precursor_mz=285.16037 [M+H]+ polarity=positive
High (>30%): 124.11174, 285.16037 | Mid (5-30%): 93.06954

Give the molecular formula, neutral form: C17H20N2O2. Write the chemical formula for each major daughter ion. 124.11174 C8H14N+, 93.06954 C7H9+. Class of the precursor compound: Organoheterocyclic compounds > Indoles and derivatives > Indolecarboxylic acids and derivatives. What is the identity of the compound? tropisetron. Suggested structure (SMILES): CN1C2CCC1CC(OC(=O)c1c[nH]c3ccccc13)C2. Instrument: Orbitrap ID-X. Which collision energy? 20% (normalized).
